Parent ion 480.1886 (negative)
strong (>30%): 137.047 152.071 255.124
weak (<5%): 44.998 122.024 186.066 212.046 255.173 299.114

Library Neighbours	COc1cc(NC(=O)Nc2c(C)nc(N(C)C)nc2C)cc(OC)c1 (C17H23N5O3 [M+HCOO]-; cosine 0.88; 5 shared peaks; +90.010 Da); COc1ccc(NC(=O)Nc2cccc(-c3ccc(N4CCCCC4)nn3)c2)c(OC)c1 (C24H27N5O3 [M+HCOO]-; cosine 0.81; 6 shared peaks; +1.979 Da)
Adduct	[M+HCOO]-
Formula	C23H25N5O4
Smiles	COc1cc(NC(=O)Nc2cccc(-c3ccc(N4CCOCC4)nn3)c2)cc(OC)c1
Name	3-(3,5-DIMETHOXYPHENYL)-1-{3-[6-(MORPHOLIN-4-YL)PYRIDAZIN-3-YL]PHENYL}UREA
Instrument	Orbitrap ID-X
Collision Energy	NCE 60%
